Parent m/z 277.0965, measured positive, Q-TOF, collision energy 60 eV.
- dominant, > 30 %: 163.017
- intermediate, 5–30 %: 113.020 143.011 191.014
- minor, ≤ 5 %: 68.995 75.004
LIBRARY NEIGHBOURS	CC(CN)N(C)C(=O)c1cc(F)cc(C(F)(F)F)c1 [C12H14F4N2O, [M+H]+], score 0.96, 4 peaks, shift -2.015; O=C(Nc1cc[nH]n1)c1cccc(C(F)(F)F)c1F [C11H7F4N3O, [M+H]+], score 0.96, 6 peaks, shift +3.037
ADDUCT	[M+H]+
FORMULA	C12H12F4N2O
GROUPS	amide, primary amine, benzene ring, pyrrolidine, trifluoromethyl, aryl fluoride
SMILES	NC1CCN(C(=O)c2ccc(F)c(C(F)(F)F)c2)C1
NAME	(3R)-1-[4-fluoro-3-(trifluoromethyl)benzoyl]pyrrolidin-3-amine
